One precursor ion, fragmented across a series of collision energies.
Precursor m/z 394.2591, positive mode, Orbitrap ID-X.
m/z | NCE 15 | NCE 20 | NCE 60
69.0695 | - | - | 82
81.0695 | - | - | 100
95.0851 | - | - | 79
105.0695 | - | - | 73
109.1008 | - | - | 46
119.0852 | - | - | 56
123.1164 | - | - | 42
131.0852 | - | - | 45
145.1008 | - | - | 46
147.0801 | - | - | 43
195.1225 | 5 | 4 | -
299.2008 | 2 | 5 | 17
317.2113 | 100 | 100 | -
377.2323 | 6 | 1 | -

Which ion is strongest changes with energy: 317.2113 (C20H29O3+) at the low end, 81.0695 (C6H9+) at the high end.
Adduct: [M+NH4]+
Formula: C22H32O5
Class: Diterpenoids
Np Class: Terpenoids; Diterpenoids; Labdane diterpenoids
Smiles: C(=CC(=O)O)(CCC1C(C=O)=CCC2C(C)(C)CCCC12C)COC(C)=O
Reported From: Acritopappus confertus
